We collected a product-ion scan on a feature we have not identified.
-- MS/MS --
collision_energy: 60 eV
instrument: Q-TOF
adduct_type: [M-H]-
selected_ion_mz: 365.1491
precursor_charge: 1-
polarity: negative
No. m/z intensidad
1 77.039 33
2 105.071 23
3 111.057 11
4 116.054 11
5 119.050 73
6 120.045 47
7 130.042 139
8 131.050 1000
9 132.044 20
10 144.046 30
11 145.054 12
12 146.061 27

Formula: C21H22N2O4
Smiles: c1(C)ccccc1CC(=O)N1CCN(C(=O)c2ccc(C(=O)O)cc2)CC1
